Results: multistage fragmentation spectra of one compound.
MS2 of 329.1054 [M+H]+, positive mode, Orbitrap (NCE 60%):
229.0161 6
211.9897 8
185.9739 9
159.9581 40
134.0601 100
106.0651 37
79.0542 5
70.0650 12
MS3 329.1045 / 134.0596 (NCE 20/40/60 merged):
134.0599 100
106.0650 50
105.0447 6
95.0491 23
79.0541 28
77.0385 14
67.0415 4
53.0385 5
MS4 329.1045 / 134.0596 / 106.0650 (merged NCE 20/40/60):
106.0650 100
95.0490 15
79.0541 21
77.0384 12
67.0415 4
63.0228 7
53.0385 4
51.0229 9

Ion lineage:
C18H18ClN2O2+, minus C10H10ClNO gives C8H8NO+, minus CO gives C7H8N+
Q: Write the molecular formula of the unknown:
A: C18H17ClN2O2
Q: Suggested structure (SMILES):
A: Cc1cc(N)ccc1C(=O)N1CCCC(=O)c2cc(Cl)ccc21
